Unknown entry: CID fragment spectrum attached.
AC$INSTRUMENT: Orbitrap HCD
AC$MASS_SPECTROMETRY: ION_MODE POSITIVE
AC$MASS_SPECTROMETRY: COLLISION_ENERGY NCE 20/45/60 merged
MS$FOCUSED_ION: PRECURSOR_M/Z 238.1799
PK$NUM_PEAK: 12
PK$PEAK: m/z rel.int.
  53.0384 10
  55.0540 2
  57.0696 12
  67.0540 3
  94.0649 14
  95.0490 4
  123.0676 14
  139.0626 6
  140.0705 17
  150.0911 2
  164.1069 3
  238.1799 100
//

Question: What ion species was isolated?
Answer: [M+H]+
Question: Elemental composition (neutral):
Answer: C14H23NO2
Question: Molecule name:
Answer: Piroctone
Question: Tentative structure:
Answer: Cc1cc(CC(C)CC(C)(C)C)n(O)c(=O)c1
